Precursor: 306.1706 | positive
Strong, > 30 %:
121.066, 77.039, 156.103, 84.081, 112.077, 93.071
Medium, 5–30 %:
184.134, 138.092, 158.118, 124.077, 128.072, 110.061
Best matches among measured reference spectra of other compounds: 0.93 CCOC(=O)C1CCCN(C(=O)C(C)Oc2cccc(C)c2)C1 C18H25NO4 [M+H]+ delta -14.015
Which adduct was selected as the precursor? [M+H]+
Formulas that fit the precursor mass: C10H23N7O2S (-0.2 ppm), C17H23NO4 (+2.0 ppm), C18H24FNS (+6.5 ppm); 18 CHNOPSFCl formulas within 10 ppm
What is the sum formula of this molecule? C17H23NO4
Annotated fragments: 156.103 C8H14NO2+, 121.066 C8H9O+, 112.077 C6H10NO+, 84.081 C5H10N+, 77.039 C6H5+
Diagnostic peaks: 84.081 = tetrahydropyridinium (piperidine type); 77.039 = phenyl
Structure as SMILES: CCOC(=O)C1CCCN(C(=O)C(C)Oc2ccccc2)C1
Instrument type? Bruker timsTOF Pro 2
Energy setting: 40 eV
Collision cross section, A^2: 170.2
